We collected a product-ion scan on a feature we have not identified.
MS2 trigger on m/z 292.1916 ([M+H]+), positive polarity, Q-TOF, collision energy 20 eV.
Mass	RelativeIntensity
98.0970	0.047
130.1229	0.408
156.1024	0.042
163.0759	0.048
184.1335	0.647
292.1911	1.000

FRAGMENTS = 184.1335 C10H18NO2+; 163.0759 C10H11O2+; 156.1024 C8H14NO2+; 130.1229 C7H16NO+; 98.0970 C6H12N+
FORMULA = C17H25NO3
NAME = 1-[3-(methoxymethyl)-3-methylpyrrolidin-1-yl]-3-(3-methylphenoxy)propan-1-one
SMILES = COCC1(C)CCN(C(=O)CCOc2cccc(C)c2)C1
